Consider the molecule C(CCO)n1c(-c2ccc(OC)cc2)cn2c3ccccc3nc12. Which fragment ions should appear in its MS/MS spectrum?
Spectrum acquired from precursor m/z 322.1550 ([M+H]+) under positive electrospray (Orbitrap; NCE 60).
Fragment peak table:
[220.0869,20] / [221.0947,54] / [233.0947,13] / [248.0817,91] / [249.0896,100] / [263.1051,60] / [264.1131,81] / [276.1132,11]
